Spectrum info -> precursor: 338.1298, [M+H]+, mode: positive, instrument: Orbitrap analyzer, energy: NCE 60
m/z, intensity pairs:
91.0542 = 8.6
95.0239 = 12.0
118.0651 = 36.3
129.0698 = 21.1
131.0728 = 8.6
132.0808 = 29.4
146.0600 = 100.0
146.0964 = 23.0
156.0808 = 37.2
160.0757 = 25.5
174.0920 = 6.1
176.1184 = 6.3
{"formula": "C19H16FN3O2", "groups": "lactam, benzene ring, aryl fluoride", "smiles": "O=C1Cc2cc(CCCc3nc(-c4ccc(F)cc4)no3)ccc2N1"}
